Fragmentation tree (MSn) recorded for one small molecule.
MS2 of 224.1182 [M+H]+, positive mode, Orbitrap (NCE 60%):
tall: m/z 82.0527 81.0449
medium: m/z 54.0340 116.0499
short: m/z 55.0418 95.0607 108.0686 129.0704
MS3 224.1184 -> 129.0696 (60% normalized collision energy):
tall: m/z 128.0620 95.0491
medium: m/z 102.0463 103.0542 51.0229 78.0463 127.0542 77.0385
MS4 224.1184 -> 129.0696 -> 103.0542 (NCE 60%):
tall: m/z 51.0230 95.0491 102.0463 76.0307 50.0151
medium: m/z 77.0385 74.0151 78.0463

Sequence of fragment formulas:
C14H14N3+ -(C4H5N3)-> C10H9+ -(C2H2)-> C8H7+
{"formula": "C14H13N3", "smiles": "N#Cc1ccc(C2CCCc3cncn32)cc1", "name": "Fadrozole"}
